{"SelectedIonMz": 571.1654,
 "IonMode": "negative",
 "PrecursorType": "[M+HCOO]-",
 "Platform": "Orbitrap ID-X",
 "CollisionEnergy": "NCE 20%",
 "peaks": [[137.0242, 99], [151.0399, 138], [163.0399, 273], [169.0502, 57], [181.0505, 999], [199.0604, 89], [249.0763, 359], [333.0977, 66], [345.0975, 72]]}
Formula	C24H30O13
Np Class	Terpenoids; Monoterpenoids; Iridoids monoterpenoids
Name	6-O-Veratroylcatalpol
Smiles	COc1ccc(C(=O)OC2C3C=COC(OC4OC(CO)C(O)C(O)C4O)C3C3(CO)OC23)cc1OC
Main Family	Plantaginaceae
